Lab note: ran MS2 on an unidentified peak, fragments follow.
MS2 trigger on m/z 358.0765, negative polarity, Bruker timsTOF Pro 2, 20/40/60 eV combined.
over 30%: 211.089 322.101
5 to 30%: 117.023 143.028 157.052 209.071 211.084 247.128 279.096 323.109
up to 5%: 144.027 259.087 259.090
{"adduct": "[M+Cl]-", "fragments": "323.109 C15H15F2N3O3-; 322.101 C15H14F2N3O3-; 279.096 C14H13F2N2O2-", "neutral_losses": "Cl (a chlorine radical) to 323.109; ClH (hydrogen chloride) to 322.101", "formula": "C15H15F2N3O3", "smiles": "NC(=O)c1nc2cc(NC(=O)C3(C(F)F)CCCC3)ccc2o1"}
